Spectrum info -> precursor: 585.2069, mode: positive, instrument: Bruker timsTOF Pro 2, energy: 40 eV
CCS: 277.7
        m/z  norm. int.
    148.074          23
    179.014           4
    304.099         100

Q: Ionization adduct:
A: [2M+Na]+
Q: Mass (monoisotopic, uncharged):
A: 281.1086
Q: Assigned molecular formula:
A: C14H19NO3S
Q: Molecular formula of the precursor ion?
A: C28H38N2NaO6S2+
Q: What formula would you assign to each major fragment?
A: 304.099 C14H19NNaO3S+, 148.074 C7H11NNaO+
Q: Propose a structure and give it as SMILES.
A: CCc1ccsc1C(=O)N(CC(C)C(=O)O)C1CC1
